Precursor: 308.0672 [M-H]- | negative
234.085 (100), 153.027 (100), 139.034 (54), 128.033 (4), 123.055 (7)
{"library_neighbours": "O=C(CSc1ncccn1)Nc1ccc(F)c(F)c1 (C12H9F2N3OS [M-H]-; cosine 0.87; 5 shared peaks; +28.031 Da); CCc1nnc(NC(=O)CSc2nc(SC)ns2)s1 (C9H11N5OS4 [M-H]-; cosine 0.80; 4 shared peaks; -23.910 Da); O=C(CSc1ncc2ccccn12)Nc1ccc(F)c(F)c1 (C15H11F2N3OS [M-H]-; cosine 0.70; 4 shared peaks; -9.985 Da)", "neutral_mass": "309.0747", "formula": "C14H13F2N3OS", "rdbe": "9", "smiles": "Cc1cc(C)nc(SCC(=O)Nc2ccc(F)c(F)c2)n1", "instrument": "Bruker timsTOF Pro 2", "collision_energy": "40 eV", "ccs": "175.0"}
